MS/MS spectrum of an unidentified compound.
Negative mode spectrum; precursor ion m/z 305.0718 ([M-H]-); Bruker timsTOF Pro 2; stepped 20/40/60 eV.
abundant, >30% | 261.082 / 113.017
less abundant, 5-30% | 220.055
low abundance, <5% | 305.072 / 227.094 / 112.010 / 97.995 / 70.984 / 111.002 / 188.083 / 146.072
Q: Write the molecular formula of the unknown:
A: C13H14N4O3S
Q: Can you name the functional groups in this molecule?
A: carboxylic acid; amide; pyrazole; thiazole
Q: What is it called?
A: 2-[({4H,5H,6H,7H-pyrazolo[1,5-a]pyridin-3-yl}formamido)methyl]-1,3-thiazole-4-carboxylic acid
Q: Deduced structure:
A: O=C(O)c1csc(CNC(=O)c2cnn3c2CCCC3)n1
